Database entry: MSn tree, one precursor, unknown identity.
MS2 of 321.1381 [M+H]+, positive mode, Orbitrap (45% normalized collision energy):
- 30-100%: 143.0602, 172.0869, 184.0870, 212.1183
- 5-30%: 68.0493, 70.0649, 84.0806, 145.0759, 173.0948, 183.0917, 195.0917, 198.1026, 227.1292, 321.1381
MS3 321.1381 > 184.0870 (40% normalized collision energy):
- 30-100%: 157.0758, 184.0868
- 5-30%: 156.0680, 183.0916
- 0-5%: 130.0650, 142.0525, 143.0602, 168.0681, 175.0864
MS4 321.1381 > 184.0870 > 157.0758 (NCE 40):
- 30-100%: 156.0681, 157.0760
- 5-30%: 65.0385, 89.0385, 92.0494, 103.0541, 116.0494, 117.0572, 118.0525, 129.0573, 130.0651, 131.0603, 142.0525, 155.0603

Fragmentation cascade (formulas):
C15H21N4O2S+ -(C4H11NO2S)-> C11H10N3+ -(CHN)-> C10H9N2+
Formula: C15H20N4O2S
Smiles: Cc1nc2ccccc2nc1N1CCC(N(C)S(C)(=O)=O)C1
Name: N-methyl-N-[1-(3-methylquinoxalin-2-yl)pyrrolidin-3-yl]methanesulfonamide
